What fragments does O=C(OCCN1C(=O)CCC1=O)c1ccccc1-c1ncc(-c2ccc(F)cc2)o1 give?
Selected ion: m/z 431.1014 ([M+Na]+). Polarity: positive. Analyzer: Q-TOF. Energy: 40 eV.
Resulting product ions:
mz	int	annotation
98.060	0.04	C5H8NO+
126.055	1.00	C6H8NO2+
266.059	0.03
306.051	0.16
306.063	0.02
431.103	0.09	C22H17FN2NaO5+
